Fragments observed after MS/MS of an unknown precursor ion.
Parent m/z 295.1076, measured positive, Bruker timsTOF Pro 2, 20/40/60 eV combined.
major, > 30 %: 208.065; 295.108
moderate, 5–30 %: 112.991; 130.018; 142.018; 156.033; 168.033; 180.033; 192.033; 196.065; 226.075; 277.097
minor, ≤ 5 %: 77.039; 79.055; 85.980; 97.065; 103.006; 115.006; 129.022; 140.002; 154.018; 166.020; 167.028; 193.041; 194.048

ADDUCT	[M+H]+
FORMULA	C12H15ClN6O
SMILES	OC1(Cn2ccnn2)CCCN(c2ncc(Cl)cn2)C1
NAME	1-(5-chloropyrimidin-2-yl)-3-[(1H-1,2,3-triazol-1-yl)methyl]piperidin-3-ol
